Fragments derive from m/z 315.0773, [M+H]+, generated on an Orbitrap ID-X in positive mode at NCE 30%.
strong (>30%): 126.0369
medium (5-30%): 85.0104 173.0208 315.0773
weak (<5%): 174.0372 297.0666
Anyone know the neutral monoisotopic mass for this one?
314.0701
What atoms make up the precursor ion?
C14H14F3N2OS+
Give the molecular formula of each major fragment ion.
173.0208 C8H4F3O+; 126.0369 C6H8NS+
Can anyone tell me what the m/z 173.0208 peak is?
C8H4F3O+
From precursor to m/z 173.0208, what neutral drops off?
C6H10N2S
Formula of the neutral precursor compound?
C14H13F3N2OS
Compute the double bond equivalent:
8
Please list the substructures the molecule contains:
amide, benzene ring, thiazole, trifluoromethyl
Inferred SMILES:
Cc1nc(CCNC(=O)c2ccc(C(F)(F)F)cc2)cs1
